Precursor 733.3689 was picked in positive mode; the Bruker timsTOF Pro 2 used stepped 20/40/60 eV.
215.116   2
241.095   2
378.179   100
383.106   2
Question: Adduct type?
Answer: [2M+Na]+
Question: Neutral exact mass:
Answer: 355.1896
Question: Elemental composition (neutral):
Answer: C20H25N3O3
Question: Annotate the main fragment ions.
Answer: 378.179 C20H25N3NaO3+
Question: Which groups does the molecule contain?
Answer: amide, methoxy, urea, benzene ring
Question: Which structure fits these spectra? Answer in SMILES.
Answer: COc1cccc(CNC(=O)NCC(=O)Nc2c(C)cc(C)cc2C)c1
